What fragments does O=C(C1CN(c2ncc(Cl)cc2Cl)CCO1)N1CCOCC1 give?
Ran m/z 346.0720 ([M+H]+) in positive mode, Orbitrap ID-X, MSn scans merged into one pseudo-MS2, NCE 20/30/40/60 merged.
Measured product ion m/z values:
mz,intensity,formula
85.052,5,C4H7NO+
130.005,5,
145.956,5,C5H2Cl2N+
163.966,15,
174.982,51,C6H5Cl2N2+
186.982,10,C7H5Cl2N2+
202.977,9,C7H5Cl2N2O+
203.014,17,C8H9Cl2N2+
212.998,5,C9H7Cl2N2+
231.009,100,C9H9Cl2N2O+
259.004,9,C10H9Cl2N2O2+
346.072,43,C14H18Cl2N3O3+
